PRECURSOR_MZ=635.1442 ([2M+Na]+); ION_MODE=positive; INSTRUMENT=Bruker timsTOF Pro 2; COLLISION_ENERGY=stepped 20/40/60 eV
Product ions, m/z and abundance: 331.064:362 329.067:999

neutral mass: 306.0771
formula: C15H15ClN2O3
